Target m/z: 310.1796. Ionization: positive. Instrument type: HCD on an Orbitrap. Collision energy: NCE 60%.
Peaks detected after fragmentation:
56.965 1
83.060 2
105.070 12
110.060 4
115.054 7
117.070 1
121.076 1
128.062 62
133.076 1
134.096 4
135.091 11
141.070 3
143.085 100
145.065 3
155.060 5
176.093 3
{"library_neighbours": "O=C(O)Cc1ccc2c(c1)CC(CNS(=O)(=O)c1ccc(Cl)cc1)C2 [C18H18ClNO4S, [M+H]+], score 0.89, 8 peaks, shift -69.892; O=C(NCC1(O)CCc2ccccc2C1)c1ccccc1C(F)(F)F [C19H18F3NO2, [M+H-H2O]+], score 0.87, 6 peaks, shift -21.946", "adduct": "[M+H]+", "formula": "C20H23NO2", "fragments": "143.085 C11H11+; 128.062 C10H8+; 115.054 C9H7+; 110.060 C6H8NO+; 105.070 C8H9+", "smiles": "c1cccc2c1CC(O)(CNC(=O)Cc1cccc(C)c1)CC2"}
